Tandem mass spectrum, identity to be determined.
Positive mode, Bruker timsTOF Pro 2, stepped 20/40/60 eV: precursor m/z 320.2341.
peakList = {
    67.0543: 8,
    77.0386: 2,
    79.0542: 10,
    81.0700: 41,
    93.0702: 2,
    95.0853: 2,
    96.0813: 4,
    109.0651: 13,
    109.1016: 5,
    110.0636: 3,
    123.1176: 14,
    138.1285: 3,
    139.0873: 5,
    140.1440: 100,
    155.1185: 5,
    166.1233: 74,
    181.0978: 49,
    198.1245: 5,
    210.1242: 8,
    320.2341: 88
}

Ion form [M+H]+; neutral M computed as 320.2341 - 1.0073 = 319.2268.
Entry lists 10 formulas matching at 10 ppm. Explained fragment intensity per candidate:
C11H29N9S +0.5 ppm, 53%
C18H29N3O2 +2.7 ppm, 98%
C11H26FN9O +7.5 ppm, 80%
C13H27F2N7 -8.7 ppm, 53%
C23H29N -10.0 ppm, 53%
Of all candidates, C18H29N3O2 explains the product ions best (+2.7 ppm, RDBE 6).
Breaking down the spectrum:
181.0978 C9H13N2O2+, loss of C9H17N
166.1233 C10H16NO+, loss of C8H14N2O
140.1440 C9H18N+, loss of C9H12N2O2
123.1176 C9H15+, loss of C9H15N3O2
81.0700 C6H9+, loss of C12H21N3O2
Fragmentation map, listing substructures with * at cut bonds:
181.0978 *C(=O)NCCCc1c(C)noc1C
166.1233 *C(=O)N1CC(C)C2CCCCC21
140.1440 *N1CC(C)C2CCCCC21
123.1176 *CC(C)C1CCCCC1*
What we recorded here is N-[3-(3,5-dimethyl-1,2-oxazol-4-yl)propyl]-3-methyl-octahydro-1H-indole-1-carboxamide, with formula C18H29N3O2 and SMILES Cc1noc(C)c1CCCNC(=O)N1CC(C)C2CCCCC21.
The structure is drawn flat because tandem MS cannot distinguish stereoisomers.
